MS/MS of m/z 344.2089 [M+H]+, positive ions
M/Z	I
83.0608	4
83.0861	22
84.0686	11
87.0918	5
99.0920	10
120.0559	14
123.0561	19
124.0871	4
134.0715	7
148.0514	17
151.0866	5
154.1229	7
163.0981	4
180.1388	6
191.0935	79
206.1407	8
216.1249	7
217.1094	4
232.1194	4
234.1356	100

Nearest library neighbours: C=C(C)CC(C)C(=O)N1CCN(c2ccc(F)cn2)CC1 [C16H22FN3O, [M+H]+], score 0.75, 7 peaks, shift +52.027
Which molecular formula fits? C18H25N5O2
Inferred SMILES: O=C(CC1CCCC1)N1CCN(Cc2cc(=O)n3nccc3[nH]2)CC1
Instrument: Bruker timsTOF Pro 2
CE: 40 eV
Collision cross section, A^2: 188.1
